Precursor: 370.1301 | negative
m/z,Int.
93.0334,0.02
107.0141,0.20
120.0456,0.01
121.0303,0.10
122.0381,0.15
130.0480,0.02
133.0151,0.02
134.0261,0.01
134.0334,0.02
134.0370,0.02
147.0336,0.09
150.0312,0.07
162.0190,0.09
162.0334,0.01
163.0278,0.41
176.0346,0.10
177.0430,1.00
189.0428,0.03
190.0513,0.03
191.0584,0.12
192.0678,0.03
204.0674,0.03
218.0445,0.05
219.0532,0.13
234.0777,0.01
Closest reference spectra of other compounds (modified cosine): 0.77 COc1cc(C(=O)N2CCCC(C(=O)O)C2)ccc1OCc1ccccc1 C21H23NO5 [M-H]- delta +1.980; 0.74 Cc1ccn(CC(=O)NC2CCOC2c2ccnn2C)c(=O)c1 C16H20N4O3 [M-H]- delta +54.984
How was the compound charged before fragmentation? [M-H]-
Proposed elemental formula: C20H21NO6
Q: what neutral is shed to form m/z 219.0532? C9H11O2
Predicted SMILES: COc1cc(C(=O)N2CCOC(C(=O)O)C2)ccc1OCc1ccccc1
MS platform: Bruker timsTOF Pro 2
Which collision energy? 60 eV
CCS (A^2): 187.2
